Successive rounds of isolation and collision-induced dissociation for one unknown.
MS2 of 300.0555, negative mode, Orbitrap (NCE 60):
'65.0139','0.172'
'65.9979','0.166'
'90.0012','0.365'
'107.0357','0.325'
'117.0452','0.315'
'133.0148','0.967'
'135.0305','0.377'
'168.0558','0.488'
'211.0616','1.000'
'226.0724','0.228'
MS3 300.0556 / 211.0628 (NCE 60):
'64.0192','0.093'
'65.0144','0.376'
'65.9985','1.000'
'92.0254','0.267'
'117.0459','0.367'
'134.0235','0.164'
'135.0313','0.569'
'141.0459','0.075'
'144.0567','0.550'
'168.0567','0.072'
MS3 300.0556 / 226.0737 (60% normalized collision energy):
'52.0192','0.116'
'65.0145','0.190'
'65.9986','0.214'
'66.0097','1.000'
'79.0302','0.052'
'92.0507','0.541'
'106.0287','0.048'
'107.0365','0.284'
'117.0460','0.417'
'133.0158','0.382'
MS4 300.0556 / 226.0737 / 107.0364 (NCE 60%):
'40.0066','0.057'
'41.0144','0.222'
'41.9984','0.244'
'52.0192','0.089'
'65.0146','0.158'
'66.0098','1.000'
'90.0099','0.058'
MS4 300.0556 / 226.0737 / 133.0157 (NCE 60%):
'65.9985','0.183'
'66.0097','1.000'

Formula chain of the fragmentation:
C13H10N5O2S-, minus C2H3NOS gives C11H7N4O-
adduct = [M-H]-
formula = C13H11N5O2S
smiles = n1c(SCC(N)=O)n(-c2ccccc2)c(=O)c2cn[nH]c12
